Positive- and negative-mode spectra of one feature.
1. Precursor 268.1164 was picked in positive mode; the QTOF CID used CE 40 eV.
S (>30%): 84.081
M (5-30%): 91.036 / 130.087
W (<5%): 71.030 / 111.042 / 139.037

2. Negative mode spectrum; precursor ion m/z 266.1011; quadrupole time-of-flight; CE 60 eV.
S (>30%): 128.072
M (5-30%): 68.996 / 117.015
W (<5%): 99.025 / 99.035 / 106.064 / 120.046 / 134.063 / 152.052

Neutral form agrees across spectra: 267.1091 from 268.1164 as [M+H]+, 267.1084 from 266.1011 as [M-H]-.
Formula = C11H16F3NO3
Fragments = from the [M+H]+ precursor, 139.037 C5H6F3O+; 130.087 C6H12NO2+; 91.036 C4H5F2+; 84.081 C5H10N+; 71.030 C4H4F+
Smiles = CC(CC(=O)N1CCCCC1C(=O)O)C(F)(F)F
